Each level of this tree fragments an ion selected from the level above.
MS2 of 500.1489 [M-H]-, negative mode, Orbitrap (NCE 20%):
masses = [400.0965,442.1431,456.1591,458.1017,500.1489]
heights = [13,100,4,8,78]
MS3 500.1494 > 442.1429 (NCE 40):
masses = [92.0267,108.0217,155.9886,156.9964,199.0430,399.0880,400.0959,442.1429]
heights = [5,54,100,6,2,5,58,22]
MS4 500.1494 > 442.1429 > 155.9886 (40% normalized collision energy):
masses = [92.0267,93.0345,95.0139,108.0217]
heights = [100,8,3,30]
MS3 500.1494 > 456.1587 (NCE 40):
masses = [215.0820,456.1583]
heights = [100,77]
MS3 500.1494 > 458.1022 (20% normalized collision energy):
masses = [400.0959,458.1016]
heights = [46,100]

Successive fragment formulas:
C24H26N3O7S- -(C2H2O2)-> C22H24N3O5S- -(C16H20N3O2)-> C6H4O3S-
C24H26N3O7S- -(CO2)-> C23H26N3O5S-
C24H26N3O7S- -(C3H6)-> C21H20N3O7S-
Which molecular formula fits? C24H27N3O7S. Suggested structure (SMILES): CC(C)Oc1ccc(S(=O)(=O)N2CCN(c3ccc(-c4ncco4)c(OCC(=O)O)c3)CC2)cc1. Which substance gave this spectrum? Asapiprant.
